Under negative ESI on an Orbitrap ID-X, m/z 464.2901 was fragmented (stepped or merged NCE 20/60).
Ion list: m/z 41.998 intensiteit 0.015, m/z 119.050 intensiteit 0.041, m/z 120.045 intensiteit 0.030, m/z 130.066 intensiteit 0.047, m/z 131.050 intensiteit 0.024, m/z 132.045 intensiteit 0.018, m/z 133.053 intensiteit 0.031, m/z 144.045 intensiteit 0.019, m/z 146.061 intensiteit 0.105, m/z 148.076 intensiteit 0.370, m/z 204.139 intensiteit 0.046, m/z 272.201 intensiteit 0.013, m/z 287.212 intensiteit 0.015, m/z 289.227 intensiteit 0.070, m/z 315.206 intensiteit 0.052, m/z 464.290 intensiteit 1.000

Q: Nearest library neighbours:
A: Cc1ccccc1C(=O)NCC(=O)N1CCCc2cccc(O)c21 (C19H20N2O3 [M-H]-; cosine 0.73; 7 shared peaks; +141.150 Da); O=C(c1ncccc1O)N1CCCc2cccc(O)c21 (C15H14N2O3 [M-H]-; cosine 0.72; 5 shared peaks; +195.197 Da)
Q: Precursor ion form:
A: [M-H]-
Q: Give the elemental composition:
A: C28H39N3O3
Q: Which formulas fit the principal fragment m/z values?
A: 315.206 C19H27N2O2-; 289.227 C18H29N2O-; 148.076 C9H10NO-; 146.061 C9H8NO-; 130.066 C9H8N-
Q: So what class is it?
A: Phenylpiperidines
Q: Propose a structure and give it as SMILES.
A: CC1(c2cccc(O)c2)CCN(CC(NC(=O)C2Cc3ccc(O)cc3CN2)C(C)C)CC1C
Q: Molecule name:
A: JDTic
